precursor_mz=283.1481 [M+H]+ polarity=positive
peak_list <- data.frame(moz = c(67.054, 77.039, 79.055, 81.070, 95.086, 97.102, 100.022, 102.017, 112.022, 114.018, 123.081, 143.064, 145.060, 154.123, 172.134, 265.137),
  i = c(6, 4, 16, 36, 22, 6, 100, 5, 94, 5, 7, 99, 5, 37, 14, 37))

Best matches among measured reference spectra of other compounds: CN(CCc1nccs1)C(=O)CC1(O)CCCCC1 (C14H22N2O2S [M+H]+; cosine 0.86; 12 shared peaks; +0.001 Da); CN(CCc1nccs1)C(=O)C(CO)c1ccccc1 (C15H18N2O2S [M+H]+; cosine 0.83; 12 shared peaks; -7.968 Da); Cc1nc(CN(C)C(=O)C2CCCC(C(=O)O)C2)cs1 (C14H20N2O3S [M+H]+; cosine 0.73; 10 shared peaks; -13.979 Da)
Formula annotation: C14H22N2O2S
Precursor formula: C14H23N2O2S+
Detected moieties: amide; alcohol; thiazole
Q: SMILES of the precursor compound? CN(CCc1nccs1)C(=O)CC1CCCCC1O
MS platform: Bruker timsTOF Pro 2
CE: stepped 20/40/60 eV
Collision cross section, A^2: 162.8
